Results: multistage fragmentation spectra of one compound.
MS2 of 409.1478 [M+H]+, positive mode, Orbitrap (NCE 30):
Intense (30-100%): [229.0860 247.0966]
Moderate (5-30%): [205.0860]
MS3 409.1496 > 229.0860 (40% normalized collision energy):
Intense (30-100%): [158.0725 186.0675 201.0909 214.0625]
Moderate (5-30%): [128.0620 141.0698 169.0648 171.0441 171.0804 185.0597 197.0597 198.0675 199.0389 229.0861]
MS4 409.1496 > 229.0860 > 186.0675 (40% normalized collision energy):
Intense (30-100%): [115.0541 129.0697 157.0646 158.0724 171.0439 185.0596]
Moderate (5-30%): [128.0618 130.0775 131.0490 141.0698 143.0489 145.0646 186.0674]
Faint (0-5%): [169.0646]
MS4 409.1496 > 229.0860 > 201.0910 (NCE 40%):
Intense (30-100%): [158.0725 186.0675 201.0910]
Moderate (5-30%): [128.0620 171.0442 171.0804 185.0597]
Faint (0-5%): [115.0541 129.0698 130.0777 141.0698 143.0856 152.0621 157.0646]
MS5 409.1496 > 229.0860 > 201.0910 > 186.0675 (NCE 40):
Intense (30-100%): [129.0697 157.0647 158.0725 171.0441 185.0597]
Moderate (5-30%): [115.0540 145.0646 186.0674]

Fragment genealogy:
C20H25O9+ -(C6H12O6)-> C14H13O3+ -(C2H3O)-> C12H10O2+
C20H25O9+ -(C6H12O6)-> C14H13O3+ -(CO)-> C13H13O2+ -(CH3)-> C12H10O2+
Deduce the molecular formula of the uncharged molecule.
C20H24O9
State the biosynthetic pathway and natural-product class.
Polyketides; Naphthalenes
Best-matching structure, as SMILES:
COc1cc(OC2OC(CO)C(O)C(O)C2O)cc2cc(C)c(C(C)=O)c(O)c12
What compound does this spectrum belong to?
Tinnevellin glucoside
Taxa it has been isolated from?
Senna alexandrina
